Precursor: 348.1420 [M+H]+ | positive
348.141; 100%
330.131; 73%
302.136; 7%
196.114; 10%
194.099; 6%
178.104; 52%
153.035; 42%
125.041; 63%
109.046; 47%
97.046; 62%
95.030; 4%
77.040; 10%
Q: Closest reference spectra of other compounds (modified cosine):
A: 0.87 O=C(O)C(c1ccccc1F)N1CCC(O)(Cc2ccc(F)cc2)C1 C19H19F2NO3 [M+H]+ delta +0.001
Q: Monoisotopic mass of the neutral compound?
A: 347.1333
Q: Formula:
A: C19H19F2NO3
Q: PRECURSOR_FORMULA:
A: C19H20F2NO3+
Q: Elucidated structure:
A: O=C(O)C(c1ccc(F)cc1)N1CCC(O)(Cc2ccc(F)cc2)C1
Q: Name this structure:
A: 2-(4-fluorophenyl)-2-{3-[(4-fluorophenyl)methyl]-3-hydroxypyrrolidin-1-yl}acetic acid
Q: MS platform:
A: Bruker timsTOF Pro 2
Q: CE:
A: 20/40/60 eV combined
